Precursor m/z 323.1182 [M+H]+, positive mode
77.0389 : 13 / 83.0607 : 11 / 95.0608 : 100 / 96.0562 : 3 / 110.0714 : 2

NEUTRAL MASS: 322.1100
FORMULA: C14H18N4O3S
PRECURSOR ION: C14H19N4O3S+
DIAGNOSTIC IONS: 77.0389 = phenyl
SMILES: Cn1cc(CNC(=O)CCNS(=O)(=O)c2ccccc2)cn1
NAME: 3-benzenesulfonamido-N-[(1-methyl-1H-pyrazol-4-yl)methyl]propanamide
INSTRUMENT: Bruker timsTOF Pro 2
COLLISION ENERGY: 60 eV
CCS: 168.3
